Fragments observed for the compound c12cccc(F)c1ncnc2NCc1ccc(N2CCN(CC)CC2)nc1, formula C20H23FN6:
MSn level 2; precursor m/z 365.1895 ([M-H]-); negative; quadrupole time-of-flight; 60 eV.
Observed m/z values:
**high (above 30% of base peak)** 160.0310
**mid (5-30%)** 120.0254 141.0335
**low (below 5%)** 113.0167 148.0431 149.0501 280.1005
Ion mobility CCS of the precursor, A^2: 201.5
